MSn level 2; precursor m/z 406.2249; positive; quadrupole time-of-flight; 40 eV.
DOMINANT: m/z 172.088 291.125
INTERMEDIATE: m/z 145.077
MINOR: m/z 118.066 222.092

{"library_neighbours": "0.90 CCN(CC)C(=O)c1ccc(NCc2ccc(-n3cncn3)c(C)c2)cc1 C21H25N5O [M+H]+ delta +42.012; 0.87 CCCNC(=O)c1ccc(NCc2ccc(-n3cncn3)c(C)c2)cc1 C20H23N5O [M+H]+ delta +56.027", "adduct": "[M+H]+", "formula": "C23H27N5O2", "groups": "amide; aniline nitrogen; benzene ring; morpholine", "name": "4-(2,6-dimethylmorpholine-4-carbonyl)-N-{[3-methyl-4-(1H-1,2,4-triazol-1-yl)phenyl]methyl}aniline", "smiles": "Cc1cc(CNc2ccc(C(=O)N3CC(C)OC(C)C3)cc2)ccc1-n1cncn1"}
